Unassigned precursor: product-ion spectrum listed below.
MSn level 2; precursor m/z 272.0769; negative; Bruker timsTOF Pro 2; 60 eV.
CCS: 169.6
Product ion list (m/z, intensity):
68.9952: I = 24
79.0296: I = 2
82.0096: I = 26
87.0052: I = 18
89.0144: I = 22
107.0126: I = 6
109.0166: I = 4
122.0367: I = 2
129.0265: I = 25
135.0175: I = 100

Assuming [M-H]-, what neutral mass results? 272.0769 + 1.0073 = 273.0842 Da.
Within 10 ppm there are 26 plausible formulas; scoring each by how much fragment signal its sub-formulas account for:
C10H10F3N5O +1.6 ppm, 100%
C12H16FNO3S +2.5 ppm, 71%
C7H11F4N5O2 -2.6 ppm, 91%
C8H15F3N3O2P -4.5 ppm, 91%
C12H19NO2S2 -5.7 ppm, 71%
On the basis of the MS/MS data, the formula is C10H10F3N5O (+1.6 ppm; 7 rings and double bonds).
Which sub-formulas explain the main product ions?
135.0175 C4H2F3N2-, loss of C6H7N3O
129.0265 C5H3F2N2-, loss of C5H6FN3O
89.0144 C5HN2-, loss of C5H8F3N3O
68.9952 CF3-, loss of C9H9N5O
This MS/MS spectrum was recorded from Cn1cc(NC(=O)Cn2ccc(C(F)(F)F)n2)cn1, which has the formula C10H10F3N5O.
